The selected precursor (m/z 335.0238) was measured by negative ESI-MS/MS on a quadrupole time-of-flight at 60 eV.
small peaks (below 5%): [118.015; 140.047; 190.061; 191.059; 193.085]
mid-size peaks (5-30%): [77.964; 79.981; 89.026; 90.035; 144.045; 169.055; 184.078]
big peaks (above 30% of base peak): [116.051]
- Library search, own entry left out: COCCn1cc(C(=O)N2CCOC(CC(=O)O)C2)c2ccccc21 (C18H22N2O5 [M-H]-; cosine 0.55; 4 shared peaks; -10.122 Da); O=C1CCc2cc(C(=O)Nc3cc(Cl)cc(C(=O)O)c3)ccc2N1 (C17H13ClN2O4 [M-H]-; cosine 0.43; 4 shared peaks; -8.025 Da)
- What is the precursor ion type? [M-H]-
- Exact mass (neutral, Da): 336.0335
- Elemental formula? C15H13ClN2O3S
- Rings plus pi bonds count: 10
- functional_groups: amide, sulfonamide, benzene ring, aryl chloride
- What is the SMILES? NS(=O)(=O)c1ccc(C(=O)N2Cc3ccccc3C2)c(Cl)c1
